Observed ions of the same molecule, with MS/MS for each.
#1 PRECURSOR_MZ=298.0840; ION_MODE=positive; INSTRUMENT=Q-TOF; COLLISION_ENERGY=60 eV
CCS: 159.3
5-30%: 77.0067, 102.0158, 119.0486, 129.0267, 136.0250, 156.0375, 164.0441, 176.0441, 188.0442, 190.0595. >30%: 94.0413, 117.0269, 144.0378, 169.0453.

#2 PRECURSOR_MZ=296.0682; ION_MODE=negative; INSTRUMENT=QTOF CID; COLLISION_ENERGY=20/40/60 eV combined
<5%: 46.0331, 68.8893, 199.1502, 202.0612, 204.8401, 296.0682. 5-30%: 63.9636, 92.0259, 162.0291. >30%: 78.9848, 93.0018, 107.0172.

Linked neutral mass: 297.0767 from 298.0840 as [M+H]+, 297.0755 from 296.0682 as [M-H]-
1. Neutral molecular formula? C10H14F3N3O2S
2. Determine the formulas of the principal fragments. from the [M-H]- precursor, 162.0291 C5H3F3N3-; 107.0172 C3H7O2S-; 93.0018 C2H5O2S-; 78.9848 CH3O2S-; 63.9636 O2S-
3. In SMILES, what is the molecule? CCS(=O)(=O)CC(C)Nc1nccc(C(F)(F)F)n1
